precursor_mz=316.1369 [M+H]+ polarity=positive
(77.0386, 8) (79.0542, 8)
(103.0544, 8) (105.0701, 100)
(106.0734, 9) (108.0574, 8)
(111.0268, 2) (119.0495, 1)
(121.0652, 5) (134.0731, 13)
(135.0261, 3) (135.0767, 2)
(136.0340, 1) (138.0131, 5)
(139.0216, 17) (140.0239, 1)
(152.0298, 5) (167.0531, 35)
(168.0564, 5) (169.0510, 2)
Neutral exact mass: 315.1293. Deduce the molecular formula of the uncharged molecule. C18H21NO2S. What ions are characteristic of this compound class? 77.0386 = phenyl. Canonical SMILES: COc1ccc(SC(C)C(=O)NC(C)c2ccccc2)cc1. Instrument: Bruker timsTOF Pro 2. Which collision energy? 40 eV. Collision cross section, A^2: 171.7.
